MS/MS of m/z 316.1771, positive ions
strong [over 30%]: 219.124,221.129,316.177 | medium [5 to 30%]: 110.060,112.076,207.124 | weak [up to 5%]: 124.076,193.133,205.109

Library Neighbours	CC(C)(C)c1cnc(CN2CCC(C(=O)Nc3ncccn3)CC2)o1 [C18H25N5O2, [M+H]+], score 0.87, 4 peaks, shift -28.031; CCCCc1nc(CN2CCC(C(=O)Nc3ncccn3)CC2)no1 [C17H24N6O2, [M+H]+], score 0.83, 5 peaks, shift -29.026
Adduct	[M+H]+
Formula	C16H21N5O2
Fragments	221.129 C12H17N2O2+, 219.124 C11H15N4O+, 110.060 C6H8NO+
Rdbe	9
Groups	amide, tertiary amine, piperidine, pyrimidine
Smiles	C1CN(Cc2nc(C)c(C)o2)CCC1C(=O)Nc1ncccn1
Instrument	Bruker timsTOF Pro 2
Collision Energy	20 eV
Ccs	178.0
